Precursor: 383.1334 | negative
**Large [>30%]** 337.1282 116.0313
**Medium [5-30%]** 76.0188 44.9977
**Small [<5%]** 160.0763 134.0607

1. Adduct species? [M+HCOO]-
2. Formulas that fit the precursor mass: C12H22F4O6 (-0.2 ppm), C16H17F3N4O (-0.7 ppm), C15H24F2O4S (-3.4 ppm), C13H18F4N4O2 (-4.1 ppm); 29 CHNOPSFCl formulas within 5 ppm
3. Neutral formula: C16H17F3N4O
4. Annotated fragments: 337.1282 C16H16F3N4O-
5. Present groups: amide; benzene ring; trifluoromethyl
6. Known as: 3-methyl-N-{[7-(trifluoromethyl)-5H,6H,7H,8H-[1,2,4]triazolo[4,3-a]pyridin-3-yl]methyl}benzamide
7. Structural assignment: Cc1cccc(C(=O)NCc2nnc3n2CCC(C(F)(F)F)C3)c1
8. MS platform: Orbitrap ID-X, MSn scans merged into one pseudo-MS2
9. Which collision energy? merged NCE 15/20/40/60
